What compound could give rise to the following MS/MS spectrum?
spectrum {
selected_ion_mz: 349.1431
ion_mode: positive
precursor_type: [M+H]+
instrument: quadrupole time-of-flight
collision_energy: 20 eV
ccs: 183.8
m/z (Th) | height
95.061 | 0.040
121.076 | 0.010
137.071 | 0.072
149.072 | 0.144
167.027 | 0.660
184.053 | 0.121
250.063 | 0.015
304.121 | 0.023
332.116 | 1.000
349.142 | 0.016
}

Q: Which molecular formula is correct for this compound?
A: C17H21ClN4O2
Q: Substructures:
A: amide, benzene ring, pyrazole, aryl chloride
Q: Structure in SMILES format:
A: Cc1cc(Cl)c(C(=O)NCC(Cc2cnn(C)c2)C(N)=O)cc1C
